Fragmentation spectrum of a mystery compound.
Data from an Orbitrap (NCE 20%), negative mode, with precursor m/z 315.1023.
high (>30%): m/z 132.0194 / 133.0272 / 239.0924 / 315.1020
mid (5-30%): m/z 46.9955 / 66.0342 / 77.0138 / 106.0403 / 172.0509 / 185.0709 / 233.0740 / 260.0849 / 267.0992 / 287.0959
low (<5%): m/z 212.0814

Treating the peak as [M-H]- leaves a neutral of 315.1023 + 1.0073 = 316.1096 Da.
Q: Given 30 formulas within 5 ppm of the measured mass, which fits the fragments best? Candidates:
C15H17N4O2P +2.1 ppm, 83%
C14H16N6OS -3.3 ppm, 100%
C14H13FN6O2 +3.7 ppm, 83%
The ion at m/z 46.9955 discriminates the candidates: C14H16N6OS gives CH3S-, while C15H17N4O2P offers no subformula.
Selected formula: C14H16N6OS (error -3.3 ppm, RDBE 10).
How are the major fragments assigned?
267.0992 C13H11N6O-, loss of methanethiol (CH4S)
212.0814 C10H8N6-, loss of C4H7OS
66.0342 C4H4N-, loss of C10H11N5OS
46.9955 CH3S-, loss of C13H12N6O
The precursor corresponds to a C14H16N6OS species with structure CSCCC(C(=O)Nc1ccn2nnnc2c1)n1cccc1.
